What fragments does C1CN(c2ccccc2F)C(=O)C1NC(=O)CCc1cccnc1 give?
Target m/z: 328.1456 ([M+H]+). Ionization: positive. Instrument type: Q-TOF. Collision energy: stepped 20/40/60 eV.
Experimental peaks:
**major (over 30%)** 328.146,124.056,134.061,106.066
**moderate (5 to 30%)** 195.093,178.067,77.039,122.041,78.034,92.050
**minor (up to 5%)** 310.135,79.055,93.057,133.077,150.072,177.083,80.051
